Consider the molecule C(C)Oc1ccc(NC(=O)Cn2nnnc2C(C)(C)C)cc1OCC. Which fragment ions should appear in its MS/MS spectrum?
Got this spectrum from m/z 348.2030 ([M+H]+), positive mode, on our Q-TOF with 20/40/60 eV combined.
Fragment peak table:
# less abundant
110.061, 111.092, 124.040, 135.056, 138.056, 163.051, 166.087, 177.079, 194.082, 207.114, 208.104, 222.113, 236.140, 264.135
# abundant
92.050, 120.045, 148.040, 192.090, 320.197, 348.204
CCS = 195.9
